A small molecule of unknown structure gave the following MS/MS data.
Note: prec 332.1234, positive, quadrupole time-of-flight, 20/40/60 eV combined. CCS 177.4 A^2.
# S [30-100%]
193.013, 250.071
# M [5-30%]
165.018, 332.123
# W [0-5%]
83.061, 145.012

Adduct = [M+H]+
Formula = C17H18FN3OS
Rdbe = 10
Groups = amide, benzene ring, thiophene, imidazole, aryl fluoride
Smiles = Cc1c(C(=O)NCCCn2ccnc2C)sc2cccc(F)c12
Name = 4-fluoro-3-methyl-N-[3-(2-methyl-1H-imidazol-1-yl)propyl]-1-benzothiophene-2-carboxamide
